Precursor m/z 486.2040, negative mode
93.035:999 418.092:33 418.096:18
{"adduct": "[M+HCOO]-", "formula": "C27H27N3O3", "smiles": "O=C1CC(c2nc3ccccc3n2CC(O)COc2ccccc2)CN1Cc1ccccc1", "instrument": "Bruker timsTOF Pro 2", "collision_energy": "40 eV", "ccs": "217.9"}
